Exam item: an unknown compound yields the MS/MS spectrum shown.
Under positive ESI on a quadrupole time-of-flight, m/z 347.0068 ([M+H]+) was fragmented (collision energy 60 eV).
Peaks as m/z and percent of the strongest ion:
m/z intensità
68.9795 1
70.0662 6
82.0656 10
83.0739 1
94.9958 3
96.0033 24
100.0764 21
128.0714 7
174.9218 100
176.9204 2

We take [M+H]+, so the intact neutral weighs 347.0068 - 1.0073 = 345.9995 Da.
Elemental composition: C12H15BrN2O3S, +2.5 ppm, RDBE 6.
So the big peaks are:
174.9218 C5H4BrS+, loss of C7H12N2O3
128.0714 C6H10NO2+, loss of C6H6BrNOS
100.0764 C5H10NO+, loss of C7H6BrNO2S
96.0033 C5H4S+, loss of C7H12BrN2O3
94.9958 C5H3S+, loss of C7H13BrN2O3
82.0656 C5H8N+, loss of C7H8BrNO3S
70.0662 C4H8N+, loss of C8H8BrNO3S; pyrrolinium (proline/pyrrolidine immonium)
Pretty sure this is O=C(CN1CCCC1C(=O)O)NCc1cc(Br)cs1 - formula checks out as C12H15BrN2O3S.
